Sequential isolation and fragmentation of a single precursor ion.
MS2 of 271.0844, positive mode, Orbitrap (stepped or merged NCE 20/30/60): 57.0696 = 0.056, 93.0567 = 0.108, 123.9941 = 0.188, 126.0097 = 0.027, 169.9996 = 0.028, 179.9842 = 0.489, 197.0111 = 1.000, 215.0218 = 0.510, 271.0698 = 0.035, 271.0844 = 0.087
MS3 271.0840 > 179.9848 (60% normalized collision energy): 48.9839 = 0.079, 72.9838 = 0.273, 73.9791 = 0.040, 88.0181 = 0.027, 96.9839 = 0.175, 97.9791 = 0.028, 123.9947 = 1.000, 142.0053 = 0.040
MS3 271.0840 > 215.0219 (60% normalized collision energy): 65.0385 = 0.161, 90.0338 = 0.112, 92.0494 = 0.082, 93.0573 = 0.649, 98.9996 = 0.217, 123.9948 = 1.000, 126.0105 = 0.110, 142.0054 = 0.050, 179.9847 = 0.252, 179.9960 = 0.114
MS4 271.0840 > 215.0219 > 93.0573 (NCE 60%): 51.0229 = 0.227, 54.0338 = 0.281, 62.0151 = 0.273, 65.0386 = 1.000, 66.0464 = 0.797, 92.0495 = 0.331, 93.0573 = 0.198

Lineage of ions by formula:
C12H16ClN2O3+ -(C4H13NO)-> C8H3ClNO2+
C12H16ClN2O3+ -(C4H8)-> C8H8ClN2O3+ -(C2HClNO3)-> C6H7N+
Fragmented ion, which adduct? [M+H]+
Write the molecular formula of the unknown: C12H15ClN2O3
Report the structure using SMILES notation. CC(C)(C)NC(=O)Nc1ccc(Cl)c(C(=O)O)c1
